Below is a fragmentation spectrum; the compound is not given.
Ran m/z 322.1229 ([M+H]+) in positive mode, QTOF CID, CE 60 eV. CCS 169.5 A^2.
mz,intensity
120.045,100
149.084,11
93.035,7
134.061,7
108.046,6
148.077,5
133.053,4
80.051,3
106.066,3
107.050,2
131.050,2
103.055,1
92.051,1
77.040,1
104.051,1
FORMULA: C15H19N3O3S
SMILES: CC1CN(S(=O)(=O)c2c[nH]c(C(C)C)n2)c2ccccc2O1
